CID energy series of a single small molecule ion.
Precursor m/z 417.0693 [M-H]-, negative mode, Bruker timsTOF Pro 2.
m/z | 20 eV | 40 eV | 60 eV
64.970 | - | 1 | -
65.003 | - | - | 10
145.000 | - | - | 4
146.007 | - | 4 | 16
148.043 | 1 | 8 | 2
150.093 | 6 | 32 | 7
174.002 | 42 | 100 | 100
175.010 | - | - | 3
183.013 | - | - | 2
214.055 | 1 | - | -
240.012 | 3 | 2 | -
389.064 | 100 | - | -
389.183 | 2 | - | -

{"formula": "C18H18N4O4S2", "smiles": "c1(C(=O)Nc2ccc(-c3csnn3)cc2)ccc(S(=O)(=O)N2CCCCC2)o1"}
